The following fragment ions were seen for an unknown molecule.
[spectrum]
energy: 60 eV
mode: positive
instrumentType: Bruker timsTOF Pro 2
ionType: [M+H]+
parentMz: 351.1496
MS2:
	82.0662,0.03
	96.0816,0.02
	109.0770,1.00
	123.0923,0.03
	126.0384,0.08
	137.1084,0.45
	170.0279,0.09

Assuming [M+H]+, subtracting the adduct gives 351.1496 - 1.0073 = 350.1423 Da for the neutral.
Accurate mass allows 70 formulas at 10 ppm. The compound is C16H22N4O3S (+3.0 ppm, 8 rings plus double bonds).
Annotated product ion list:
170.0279 C7H8NO2S+, loss of C9H15N3O
137.1084 C8H13N2+, loss of C8H10N2O3S
126.0384 C6H8NS+, loss of C10H15N3O3
109.0770 C6H9N2+, loss of C10H14N2O3S
Product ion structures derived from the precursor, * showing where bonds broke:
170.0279 *C(C)c1nc(C)c(C(=O)O)s1
137.1084 *Cc1c(C)nn(CC)c1C
126.0384 *c1sc(C(*)C)nc1C
The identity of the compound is CCn1nc(C)c(CC(=O)NC(C)c2nc(C)c(C(=O)O)s2)c1C, formula C16H22N4O3S.
